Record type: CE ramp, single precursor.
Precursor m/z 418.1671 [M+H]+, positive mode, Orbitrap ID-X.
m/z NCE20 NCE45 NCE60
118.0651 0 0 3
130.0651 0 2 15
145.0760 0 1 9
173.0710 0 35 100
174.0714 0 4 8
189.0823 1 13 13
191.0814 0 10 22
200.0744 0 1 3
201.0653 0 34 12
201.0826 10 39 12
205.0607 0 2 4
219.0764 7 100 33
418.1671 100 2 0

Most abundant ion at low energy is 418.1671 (C23H21FN5O2+); at high energy it is 173.0710 (C10H9N2O+).
Q: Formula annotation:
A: C23H20FN5O2
Q: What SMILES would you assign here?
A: Cc1c[nH]c(=O)n1-c1cccc(C(=O)N2CCc3c(ncn3-c3ccc(F)cc3)C2)c1
